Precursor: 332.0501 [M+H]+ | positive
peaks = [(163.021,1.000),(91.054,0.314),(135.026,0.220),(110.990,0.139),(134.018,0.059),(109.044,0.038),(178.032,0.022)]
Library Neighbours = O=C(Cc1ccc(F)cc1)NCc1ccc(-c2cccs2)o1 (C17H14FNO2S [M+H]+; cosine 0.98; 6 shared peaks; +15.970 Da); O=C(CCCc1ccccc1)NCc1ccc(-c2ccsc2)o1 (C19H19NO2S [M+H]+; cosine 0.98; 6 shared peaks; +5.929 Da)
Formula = C17H14ClNO2S
Fragments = 163.021 C9H7OS+, 135.026 C8H7S+, 134.018 C8H6S+, 91.054 C7H7+
Diagnostic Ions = 91.054 = benzyl/tropylium
Smiles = O=C(Cc1ccccc1Cl)NCc1ccc(-c2cccs2)o1
Instrument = Orbitrap ID-X
Collision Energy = 60% (normalized)
